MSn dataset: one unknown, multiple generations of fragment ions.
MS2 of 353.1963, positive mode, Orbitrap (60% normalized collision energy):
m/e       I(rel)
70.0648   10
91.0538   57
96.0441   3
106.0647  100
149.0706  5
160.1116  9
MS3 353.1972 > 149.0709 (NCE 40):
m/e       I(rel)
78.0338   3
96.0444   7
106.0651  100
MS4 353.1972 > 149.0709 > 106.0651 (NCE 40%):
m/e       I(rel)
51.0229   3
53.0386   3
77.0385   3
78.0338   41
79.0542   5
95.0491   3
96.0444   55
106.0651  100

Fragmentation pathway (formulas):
C20H25N4O2+ -(C12H16N2O)-> C8H9N2O+ -(CHNO)-> C7H8N+
{"adduct": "[M+H]+", "formula": "C20H24N4O2", "smiles": "CC(NC(=O)NC1CCCN(Cc2ccccc2)C1=O)c1ccccn1"}
